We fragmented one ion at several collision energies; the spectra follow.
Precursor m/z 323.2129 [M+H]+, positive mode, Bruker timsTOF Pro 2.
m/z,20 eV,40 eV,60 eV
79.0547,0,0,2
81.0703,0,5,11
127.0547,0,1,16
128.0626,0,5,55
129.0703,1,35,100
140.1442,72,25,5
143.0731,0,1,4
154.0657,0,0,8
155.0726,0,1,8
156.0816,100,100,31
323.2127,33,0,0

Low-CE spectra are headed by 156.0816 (C11H10N+); high-CE spectra are headed by 129.0703 (C10H9+).
FRAGMENTS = 156.0816 C11H10N+; 140.1442 C9H18N+; 129.0703 C10H9+; 128.0626 C10H8+; 127.0547 C10H7+; 81.0703 C6H9+
FORMULA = C21H26N2O
NAME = 1-(decahydroquinolin-1-yl)-2-[(naphthalen-1-yl)amino]ethan-1-one
SMILES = O=C(CNc1cccc2ccccc12)N1CCCC2CCCCC21
